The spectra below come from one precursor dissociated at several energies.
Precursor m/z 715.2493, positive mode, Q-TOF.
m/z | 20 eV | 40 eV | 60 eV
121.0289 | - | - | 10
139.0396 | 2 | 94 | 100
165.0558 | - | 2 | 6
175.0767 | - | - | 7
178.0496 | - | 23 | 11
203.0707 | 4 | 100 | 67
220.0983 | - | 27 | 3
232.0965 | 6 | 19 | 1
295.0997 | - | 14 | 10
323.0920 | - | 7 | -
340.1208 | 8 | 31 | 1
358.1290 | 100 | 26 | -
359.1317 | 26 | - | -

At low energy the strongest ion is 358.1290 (C19H20NO6+), but at high energy 139.0396 (C7H7O3+) outgrows it.
Adduct	[2M+H]+
Fragments	358.1290 C19H20NO6+; 340.1208 C19H18NO5+; 232.0965 C13H14NO3+; 220.0983 C12H14NO3+; 203.0707 C12H11O3+; 178.0496 C9H8NO3+; 139.0396 C7H7O3+; 121.0289 C7H5O2+
Formula	C19H19NO6
Smiles	Cc1oc(CNC(=O)C2CC2c2ccc3c(c2)OCCO3)cc1C(=O)O
Name	5-({[2-(2,3-dihydro-1,4-benzodioxin-6-yl)cyclopropyl]formamido}methyl)-2-methylfuran-3-carboxylic acid
